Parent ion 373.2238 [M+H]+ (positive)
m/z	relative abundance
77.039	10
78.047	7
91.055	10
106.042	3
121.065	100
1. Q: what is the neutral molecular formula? C20H28N4O3
2. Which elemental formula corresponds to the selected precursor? C20H29N4O3+
3. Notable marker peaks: 121.065 = methoxybenzyl, 91.055 = benzyl/tropylium, 77.039 = phenyl
4. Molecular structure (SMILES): COc1ccc(Cn2ccc(NC(=O)N3CC(C)(C)OC(C)(C)C3)n2)cc1
5. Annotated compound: N-{1-[(4-methoxyphenyl)methyl]-1H-pyrazol-3-yl}-2,2,6,6-tetramethylmorpholine-4-carboxamide
6. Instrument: Bruker timsTOF Pro 2
7. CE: 60 eV
8. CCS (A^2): 198.7
